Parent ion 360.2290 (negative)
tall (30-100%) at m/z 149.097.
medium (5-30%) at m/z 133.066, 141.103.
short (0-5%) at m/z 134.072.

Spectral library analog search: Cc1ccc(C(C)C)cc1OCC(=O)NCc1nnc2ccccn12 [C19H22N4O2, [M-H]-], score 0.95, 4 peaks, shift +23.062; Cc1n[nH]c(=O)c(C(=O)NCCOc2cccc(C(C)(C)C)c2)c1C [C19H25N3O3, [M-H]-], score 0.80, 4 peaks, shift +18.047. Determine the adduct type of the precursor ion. [M-H]-. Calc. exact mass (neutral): 361.2365. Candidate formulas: C20H31N3O3 (-0.7 ppm), C14H32N7O2P (+2.1 ppm), C18H28FN7 (-7.6 ppm); 18 CHNOPSFCl formulas within 10 ppm. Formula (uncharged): C20H31N3O3. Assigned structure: CC(=O)NC1CCCN(C(=O)NCCOc2cccc(C(C)(C)C)c2)C1. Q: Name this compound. N-[2-(3-tert-butylphenoxy)ethyl]-3-acetamidopiperidine-1-carboxamide. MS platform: Bruker timsTOF Pro 2. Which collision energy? 40 eV. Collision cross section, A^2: 194.0.
